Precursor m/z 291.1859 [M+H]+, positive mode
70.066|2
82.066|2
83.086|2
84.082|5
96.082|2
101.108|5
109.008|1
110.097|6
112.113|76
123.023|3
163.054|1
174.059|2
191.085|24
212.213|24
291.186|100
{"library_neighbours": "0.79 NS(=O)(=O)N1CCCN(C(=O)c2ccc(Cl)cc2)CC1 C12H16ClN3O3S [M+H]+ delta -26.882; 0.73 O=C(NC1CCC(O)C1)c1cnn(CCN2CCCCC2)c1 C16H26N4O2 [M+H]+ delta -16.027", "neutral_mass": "290.1776", "formula": "C12H26N4O2S", "fragments": "212.213 C12H26N3+, 191.085 C7H15N2O2S+, 112.113 C7H14N+", "diagnostic_ions": "84.082 = tetrahydropyridinium (piperidine type)", "smiles": "CN1CCN(CC2(C)CCN(S(N)(=O)=O)CC2)CC1", "instrument": "Bruker timsTOF Pro 2", "collision_energy": "stepped 20/40/60 eV"}
